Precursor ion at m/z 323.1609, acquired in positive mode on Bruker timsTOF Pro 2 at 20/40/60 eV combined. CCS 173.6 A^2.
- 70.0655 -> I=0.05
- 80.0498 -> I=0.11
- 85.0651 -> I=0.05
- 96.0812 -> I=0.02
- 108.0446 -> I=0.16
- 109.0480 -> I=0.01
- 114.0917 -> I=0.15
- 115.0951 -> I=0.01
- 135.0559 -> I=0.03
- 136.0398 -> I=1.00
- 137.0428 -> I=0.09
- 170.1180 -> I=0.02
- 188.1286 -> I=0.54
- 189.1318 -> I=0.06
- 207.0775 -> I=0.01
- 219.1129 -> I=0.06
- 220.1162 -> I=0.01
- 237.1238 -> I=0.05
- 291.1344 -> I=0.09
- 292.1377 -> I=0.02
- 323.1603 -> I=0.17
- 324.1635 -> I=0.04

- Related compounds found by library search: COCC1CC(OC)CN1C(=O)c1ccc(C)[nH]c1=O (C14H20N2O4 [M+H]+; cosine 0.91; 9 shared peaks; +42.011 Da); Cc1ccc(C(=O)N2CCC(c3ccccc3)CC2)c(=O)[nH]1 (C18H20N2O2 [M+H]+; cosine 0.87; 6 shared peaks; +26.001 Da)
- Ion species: [M+H]+
- Neutral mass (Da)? 322.1529
- Candidate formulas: C16H22N2O5 (+2.3 ppm), C19H21F3O (-2.6 ppm), C14H27FN2OS2 (-3.9 ppm); 37 CHNOPSFCl formulas within 10 ppm
- MolecularFormula: C16H22N2O5
- Ion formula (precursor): C16H23N2O5+
- 2D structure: COC(=O)CCN(CC1CCCO1)C(=O)c1ccc(C)[nH]c1=O
